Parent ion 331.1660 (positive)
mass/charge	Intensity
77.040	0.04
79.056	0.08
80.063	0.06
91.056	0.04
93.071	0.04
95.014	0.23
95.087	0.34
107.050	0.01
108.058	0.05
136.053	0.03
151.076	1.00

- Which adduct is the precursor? [M+H]+
- Candidate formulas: C11H28ClN4O3P (-0.1 ppm), C18H22N2O4 (+2.3 ppm), C11H19FN8O3 (+7.0 ppm); 48 CHNOPSFCl formulas within 10 ppm
- Assigned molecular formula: C18H22N2O4
- Fragment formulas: 151.076 C9H11O2+; 95.087 C7H11+; 95.014 C5H3O2+; 80.063 C6H8+; 79.056 C6H7+
- Elucidated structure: CCc1cc(C(=O)N2CCN(C(=O)c3ccco3)CC2)oc1CC
- MS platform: Bruker timsTOF Pro 2
- Which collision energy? 60 eV
- Collision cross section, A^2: 184.4
